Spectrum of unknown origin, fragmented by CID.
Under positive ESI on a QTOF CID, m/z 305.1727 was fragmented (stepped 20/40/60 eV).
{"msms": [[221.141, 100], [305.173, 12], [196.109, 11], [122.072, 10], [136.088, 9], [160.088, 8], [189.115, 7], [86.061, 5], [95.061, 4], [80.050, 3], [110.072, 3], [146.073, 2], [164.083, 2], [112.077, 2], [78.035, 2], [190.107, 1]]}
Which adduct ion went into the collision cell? [M+H]+
Determine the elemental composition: C14H20N6O2
Substructures: methoxy; tertiary amine; pyrrolidine
Candidate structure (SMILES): COC1CC(c2nc(C3CC3)n[nH]2)N(Cc2noc(C)n2)C1
